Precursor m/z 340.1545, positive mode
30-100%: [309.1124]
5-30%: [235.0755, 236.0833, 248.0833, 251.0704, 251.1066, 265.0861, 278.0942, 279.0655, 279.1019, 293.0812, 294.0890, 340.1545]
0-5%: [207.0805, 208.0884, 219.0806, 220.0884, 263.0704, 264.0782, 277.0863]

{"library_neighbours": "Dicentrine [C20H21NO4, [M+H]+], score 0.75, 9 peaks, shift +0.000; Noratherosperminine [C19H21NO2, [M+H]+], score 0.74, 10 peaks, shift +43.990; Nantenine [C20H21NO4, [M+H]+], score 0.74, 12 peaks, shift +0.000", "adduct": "[M+H]+", "formula": "C20H21NO4", "class": "Alkaloids and derivatives > Aporphines", "smiles": "COc1ccc2c(c1OC)CC1c3c(cc4c(c3-2)OCO4)CCN1C", "name": "Crebanine", "reported_from": "Stephania venosa, Stephania bancroftii, Stephania cephalantha, Stephania abyssinica and others", "instrument": "Orbitrap ID-X", "collision_energy": "stepped or merged NCE 20/30/60"}
